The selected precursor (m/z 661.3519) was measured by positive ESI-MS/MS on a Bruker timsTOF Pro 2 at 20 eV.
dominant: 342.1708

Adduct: [2M+Na]+
Formula: C16H22FN5O
